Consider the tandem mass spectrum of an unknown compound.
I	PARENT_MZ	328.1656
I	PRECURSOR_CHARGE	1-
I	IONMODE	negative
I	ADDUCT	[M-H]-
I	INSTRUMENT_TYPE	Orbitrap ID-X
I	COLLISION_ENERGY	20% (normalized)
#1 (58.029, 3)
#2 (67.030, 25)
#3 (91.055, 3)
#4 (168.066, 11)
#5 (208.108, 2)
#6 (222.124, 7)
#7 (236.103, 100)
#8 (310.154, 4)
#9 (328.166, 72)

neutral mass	329.1739
precursor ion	C18H22N3O3-
fragments	236.103 C11H14N3O3-, 168.066 C8H10NO3-, 67.030 C3H3N2-
neutral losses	C7H8 (toluene) to 236.103
formula	C18H23N3O3
rdbe	9
groups	amide; alcohol; benzene ring; imidazole
smiles	O=C(COCc1ccccc1)NC1CC(Cn2ccnc2)CC1O
